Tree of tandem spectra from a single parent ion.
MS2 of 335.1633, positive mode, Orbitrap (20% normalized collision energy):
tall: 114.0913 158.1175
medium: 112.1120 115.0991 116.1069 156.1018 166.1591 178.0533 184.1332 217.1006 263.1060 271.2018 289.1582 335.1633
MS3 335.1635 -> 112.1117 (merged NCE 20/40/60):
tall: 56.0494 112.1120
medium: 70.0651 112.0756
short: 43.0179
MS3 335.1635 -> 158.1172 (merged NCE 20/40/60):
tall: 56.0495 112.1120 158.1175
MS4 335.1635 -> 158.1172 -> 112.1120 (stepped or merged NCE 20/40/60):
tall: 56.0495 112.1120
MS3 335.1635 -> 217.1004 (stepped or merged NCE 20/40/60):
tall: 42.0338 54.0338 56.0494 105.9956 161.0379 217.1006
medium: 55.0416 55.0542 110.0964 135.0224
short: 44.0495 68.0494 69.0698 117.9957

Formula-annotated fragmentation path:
C14H27N2O5S+ -(C7H13NO5S)-> C7H14N+
C14H27N2O5S+ -(C6H11NO3S)-> C8H16NO2+ -(CH2O2)-> C7H14N+
C14H27N2O5S+ -(C5H10O3)-> C9H17N2O2S+
1. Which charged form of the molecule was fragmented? [M+H]+
2. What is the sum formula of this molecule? C14H26N2O5S
3. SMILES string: CC1(C)CCN(S(=O)(=O)N2CCOC(C)(C)C2)C(C(=O)O)C1
